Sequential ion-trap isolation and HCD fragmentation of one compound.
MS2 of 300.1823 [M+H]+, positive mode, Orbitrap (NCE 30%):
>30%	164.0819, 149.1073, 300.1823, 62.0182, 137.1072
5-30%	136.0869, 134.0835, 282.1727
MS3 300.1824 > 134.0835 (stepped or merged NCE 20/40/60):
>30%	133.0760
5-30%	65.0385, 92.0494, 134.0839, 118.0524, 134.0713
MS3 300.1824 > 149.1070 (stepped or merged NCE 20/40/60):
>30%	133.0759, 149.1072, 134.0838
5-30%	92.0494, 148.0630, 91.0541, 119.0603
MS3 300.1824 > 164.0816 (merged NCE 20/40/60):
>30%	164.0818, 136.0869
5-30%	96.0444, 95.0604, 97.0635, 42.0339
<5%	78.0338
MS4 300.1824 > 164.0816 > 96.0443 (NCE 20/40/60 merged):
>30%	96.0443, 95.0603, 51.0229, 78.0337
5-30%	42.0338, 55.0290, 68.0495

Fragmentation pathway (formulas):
C16H22N5O+ -(C8H12N3O)-> C8H10N2+
C16H22N5O+ -(C7H9N3O)-> C9H13N2+
C16H22N5O+ -(C8H12N2)-> C8H10N3O+ -(C3H4N2)-> C5H6NO+
{"formula": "C16H21N5O", "smiles": "Cc1nc2n(n1)CC(C(=O)Nc1ccccc1N(C)C)CC2"}
